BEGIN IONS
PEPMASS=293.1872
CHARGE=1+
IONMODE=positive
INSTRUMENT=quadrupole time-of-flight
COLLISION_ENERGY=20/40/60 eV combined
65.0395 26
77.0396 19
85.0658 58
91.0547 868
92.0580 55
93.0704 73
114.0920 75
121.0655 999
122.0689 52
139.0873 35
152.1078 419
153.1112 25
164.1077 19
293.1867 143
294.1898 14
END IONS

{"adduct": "[M+H]+", "neutral_mass": "292.1787", "precursor_ion": "C16H25N2O3+", "fragments": "152.1078 C9H14NO+; 121.0655 C8H9O+; 114.0920 C6H12NO+; 93.0704 C7H9+; 91.0547 C7H7+", "diagnostic_ions": "91.0547 = benzyl/tropylium", "formula": "C16H24N2O3", "rdbe": "6", "groups": "amide; methoxy; secondary amine; benzene ring; piperidine", "smiles": "c1(OC)ccccc1CN(C)C(=O)C1(OC)CCNCC1"}
